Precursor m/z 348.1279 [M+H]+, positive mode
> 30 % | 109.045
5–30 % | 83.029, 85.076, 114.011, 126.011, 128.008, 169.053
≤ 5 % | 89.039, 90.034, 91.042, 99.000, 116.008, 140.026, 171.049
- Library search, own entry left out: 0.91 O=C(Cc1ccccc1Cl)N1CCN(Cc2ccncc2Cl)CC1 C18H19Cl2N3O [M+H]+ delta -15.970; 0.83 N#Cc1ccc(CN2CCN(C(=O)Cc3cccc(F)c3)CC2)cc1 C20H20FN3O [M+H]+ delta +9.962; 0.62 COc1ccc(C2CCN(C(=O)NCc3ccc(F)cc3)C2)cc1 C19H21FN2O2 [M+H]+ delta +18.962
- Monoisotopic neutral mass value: 347.1201
- Give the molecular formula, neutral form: C18H19ClFN3O
- Precursor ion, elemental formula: C18H20ClFN3O+
- Exercise: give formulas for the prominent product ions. 126.011 C6H5ClN+; 109.045 C7H6F+; 85.076 C4H9N2+
- Substructure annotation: amide; tertiary amine; benzene ring; pyridine; piperazine; aryl fluoride; aryl chloride
- SMILES: C(c1ccncc1Cl)N1CCN(C(=O)Cc2cccc(F)c2)CC1
- Which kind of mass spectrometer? Bruker timsTOF Pro 2
- CE: 60 eV
- Collision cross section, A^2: 178.4
